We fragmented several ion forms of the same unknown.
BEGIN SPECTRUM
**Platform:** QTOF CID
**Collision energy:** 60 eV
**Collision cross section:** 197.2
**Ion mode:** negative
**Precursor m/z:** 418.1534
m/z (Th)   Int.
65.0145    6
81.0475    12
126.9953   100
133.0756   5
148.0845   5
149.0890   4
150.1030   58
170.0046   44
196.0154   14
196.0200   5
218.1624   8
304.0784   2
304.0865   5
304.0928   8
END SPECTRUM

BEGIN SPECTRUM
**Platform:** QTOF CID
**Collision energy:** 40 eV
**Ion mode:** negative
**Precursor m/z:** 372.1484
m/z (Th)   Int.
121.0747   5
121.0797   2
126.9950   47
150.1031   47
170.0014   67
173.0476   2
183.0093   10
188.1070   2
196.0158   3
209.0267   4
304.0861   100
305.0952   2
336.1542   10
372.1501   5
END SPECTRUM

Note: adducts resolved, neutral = 373.1552 from 418.1534 as [M+HCOO]-; 373.1557 from 372.1484 as [M-H]-.
{"formula": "C20H24ClN3O2", "fragments": "from the [M+HCOO]- precursor, 304.0865 C15H15ClN3O2-; 150.1030 C8H12N3-; 126.9953 C6H4ClO-; 81.0475 C4H5N2-; 65.0145 C3HN2-", "smiles": "O=C(c1cc(Cl)ccc1OC1CCCC1)N1CCCC(c2ccn[nH]2)C1"}
